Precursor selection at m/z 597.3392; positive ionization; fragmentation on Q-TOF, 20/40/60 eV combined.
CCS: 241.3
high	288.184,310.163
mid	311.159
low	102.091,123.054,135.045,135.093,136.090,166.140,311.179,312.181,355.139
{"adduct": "[2M+Na]+", "neutral_mass": "287.1746", "formula": "C15H21N5O", "smiles": "CCc1cc(C(=O)N(C)CC2CCc3nccn3C2)[nH]n1"}
